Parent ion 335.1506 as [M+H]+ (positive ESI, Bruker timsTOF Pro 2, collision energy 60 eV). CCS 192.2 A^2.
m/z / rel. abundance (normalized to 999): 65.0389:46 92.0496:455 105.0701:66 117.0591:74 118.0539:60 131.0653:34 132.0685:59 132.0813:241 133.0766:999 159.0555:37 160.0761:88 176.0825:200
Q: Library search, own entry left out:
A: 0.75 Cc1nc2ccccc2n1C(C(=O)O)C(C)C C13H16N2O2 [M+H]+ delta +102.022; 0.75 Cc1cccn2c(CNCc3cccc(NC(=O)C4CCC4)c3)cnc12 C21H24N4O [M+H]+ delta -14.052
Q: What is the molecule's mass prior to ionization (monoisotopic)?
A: 334.1430
Q: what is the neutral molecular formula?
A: C19H18N4O2
Q: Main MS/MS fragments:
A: 176.0825 C9H10N3O+; 160.0761 C10H10NO+; 133.0766 C8H9N2+; 132.0813 C9H10N+; 118.0539 C7H6N2+; 117.0591 C8H7N+; 105.0701 C8H9+; 92.0496 C6H6N+
Q: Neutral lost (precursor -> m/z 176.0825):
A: C10H9NO
Q: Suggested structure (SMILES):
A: O=C1Cc2cc(C(C)NC(=O)c3cnc4ccc(C)cn34)ccc2N1
